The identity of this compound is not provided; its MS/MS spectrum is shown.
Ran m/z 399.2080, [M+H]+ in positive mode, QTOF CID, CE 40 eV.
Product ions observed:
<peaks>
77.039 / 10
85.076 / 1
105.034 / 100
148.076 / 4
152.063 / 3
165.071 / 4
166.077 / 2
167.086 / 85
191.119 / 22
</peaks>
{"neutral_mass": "398.1994", "precursor_ion": "C26H27N2O2+", "fragments": "191.119 C11H15N2O+, 167.086 C13H11+, 165.071 C13H9+, 148.076 C9H10NO+, 105.034 C7H5O+, 77.039 C6H5+", "diagnostic_ions": "105.034 = benzoyl; 77.039 = phenyl", "formula": "C26H26N2O2", "rdbe": "15", "groups": "amide, benzene ring, piperazine", "smiles": "O=C(CC(c1ccccc1)c1ccccc1)N1CCN(C(=O)c2ccccc2)CC1"}
